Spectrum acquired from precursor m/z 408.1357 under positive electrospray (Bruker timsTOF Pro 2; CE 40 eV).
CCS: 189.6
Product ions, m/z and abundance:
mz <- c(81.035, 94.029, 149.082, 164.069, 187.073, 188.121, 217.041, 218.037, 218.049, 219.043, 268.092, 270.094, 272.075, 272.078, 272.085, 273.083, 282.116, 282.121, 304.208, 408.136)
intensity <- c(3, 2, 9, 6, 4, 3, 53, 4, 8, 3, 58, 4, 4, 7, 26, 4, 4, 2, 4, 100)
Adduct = [M+Na]+
Neutral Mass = 385.1460
Precursor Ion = C20H23N3NaO3S+
Fragments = 272.085 C14H14N3OS+; 268.092 C14H15NNaO3+; 218.049 C9H11N2NaOS+; 217.041 C9H10N2NaOS+; 149.082 C9H11NO+
Formula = C20H23N3O3S
Rdbe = 11
Groups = amide, benzene ring, piperidine, thiazole
Smiles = O=C(Nc1nc(C2CC2)cs1)C1CCN(C(=O)COc2ccccc2)CC1
